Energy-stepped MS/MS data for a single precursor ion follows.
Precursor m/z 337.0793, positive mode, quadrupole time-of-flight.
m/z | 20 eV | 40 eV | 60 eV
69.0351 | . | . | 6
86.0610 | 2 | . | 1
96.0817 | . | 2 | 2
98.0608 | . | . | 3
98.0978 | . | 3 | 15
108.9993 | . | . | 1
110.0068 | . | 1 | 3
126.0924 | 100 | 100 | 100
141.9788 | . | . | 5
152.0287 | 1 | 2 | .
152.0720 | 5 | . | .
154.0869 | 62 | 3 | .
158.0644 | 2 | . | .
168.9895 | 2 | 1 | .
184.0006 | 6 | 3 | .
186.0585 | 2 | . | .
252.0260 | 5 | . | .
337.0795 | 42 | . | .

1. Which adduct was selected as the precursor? [M+H]+
2. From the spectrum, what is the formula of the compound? C14H16N4O2S2
3. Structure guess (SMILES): CCC(C(=O)Nc1nc(-c2cccs2)ns1)N1CCCC1=O
